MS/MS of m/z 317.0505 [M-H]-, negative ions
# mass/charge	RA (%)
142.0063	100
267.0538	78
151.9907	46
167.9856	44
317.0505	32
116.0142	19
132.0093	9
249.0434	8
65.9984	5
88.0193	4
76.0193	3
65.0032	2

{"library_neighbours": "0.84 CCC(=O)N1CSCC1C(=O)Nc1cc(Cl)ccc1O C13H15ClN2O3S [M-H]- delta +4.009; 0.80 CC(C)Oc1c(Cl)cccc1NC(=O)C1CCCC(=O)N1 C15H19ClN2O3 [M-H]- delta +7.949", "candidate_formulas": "C11H15ClF4N2S (-0.9 ppm), C9H11F5N4OS (+1.3 ppm), C13H13ClF2N2O3 (-1.6 ppm), C9H14N6O3S2 (+2.8 ppm), C12H14O10 (-2.9 ppm); 38 CHNOPSFCl formulas within 5 ppm", "formula": "C13H13ClF2N2O3", "precursor_ion": "C13H12ClF2N2O3-", "groups": "amide, lactam, benzene ring, aryl chloride", "smiles": "O=C1CCCC(C(=O)Nc2ccc(Cl)cc2OC(F)F)N1", "instrument": "Orbitrap ID-X, MSn scans merged into one pseudo-MS2", "collision_energy": "stepped or merged NCE 20/30/40/60"}
